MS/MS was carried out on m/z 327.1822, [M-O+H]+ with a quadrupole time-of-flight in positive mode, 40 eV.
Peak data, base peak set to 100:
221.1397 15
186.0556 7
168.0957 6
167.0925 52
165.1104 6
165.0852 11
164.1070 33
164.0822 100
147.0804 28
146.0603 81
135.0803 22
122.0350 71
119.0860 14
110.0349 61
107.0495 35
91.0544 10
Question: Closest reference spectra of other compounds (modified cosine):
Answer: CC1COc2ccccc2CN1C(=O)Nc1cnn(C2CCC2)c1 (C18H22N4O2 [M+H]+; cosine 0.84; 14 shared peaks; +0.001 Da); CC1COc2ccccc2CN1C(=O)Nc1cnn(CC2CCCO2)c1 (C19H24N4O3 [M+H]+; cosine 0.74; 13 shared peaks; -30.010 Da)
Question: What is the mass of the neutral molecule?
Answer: 342.1692
Question: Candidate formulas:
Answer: C18H22N4O3 (+1.9 ppm), C14H30O7S (-4.1 ppm), C13H23ClN8O (+4.4 ppm); 48 CHNOPSFCl formulas within 10 ppm
Question: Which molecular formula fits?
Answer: C18H22N4O3
Question: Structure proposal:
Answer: c1ccccc1CN1C(=O)COCC1C(=O)N(C)Cc1nccn1C
